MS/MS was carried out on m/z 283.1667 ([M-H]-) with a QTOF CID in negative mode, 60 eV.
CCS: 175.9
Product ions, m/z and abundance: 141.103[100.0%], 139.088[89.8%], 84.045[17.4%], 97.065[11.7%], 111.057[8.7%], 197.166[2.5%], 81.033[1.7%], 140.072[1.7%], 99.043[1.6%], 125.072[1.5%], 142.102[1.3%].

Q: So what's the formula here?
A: C14H24N2O4
Q: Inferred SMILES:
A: C(C(=O)N1CCCC(NC(C)=O)C1)C(C)(C)CC(=O)O
